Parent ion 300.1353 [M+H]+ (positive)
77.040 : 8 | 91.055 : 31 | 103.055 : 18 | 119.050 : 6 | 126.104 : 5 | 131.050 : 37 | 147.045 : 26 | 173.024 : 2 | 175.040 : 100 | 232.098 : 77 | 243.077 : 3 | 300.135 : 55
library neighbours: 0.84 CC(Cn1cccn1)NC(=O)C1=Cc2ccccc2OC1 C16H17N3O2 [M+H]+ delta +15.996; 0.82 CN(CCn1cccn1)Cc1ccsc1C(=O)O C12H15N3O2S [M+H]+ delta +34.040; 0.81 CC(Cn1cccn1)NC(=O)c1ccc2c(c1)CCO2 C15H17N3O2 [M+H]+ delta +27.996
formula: C16H17N3O3
precursor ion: C16H18N3O3+
fragments: 232.098 C13H14NO3+, 175.040 C10H7O3+, 147.045 C9H7O2+, 131.050 C9H7O+, 91.055 C7H7+
groups: carboxylic acid, tertiary amine, benzene ring, furan, pyrazole
smiles: CN(CCn1cccn1)Cc1c(C(=O)O)oc2ccccc12
name: 3-({methyl[2-(1H-pyrazol-1-yl)ethyl]amino}methyl)-1-benzofuran-2-carboxylic acid
instrument: Bruker timsTOF Pro 2
collision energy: stepped 20/40/60 eV
ccs: 163.6
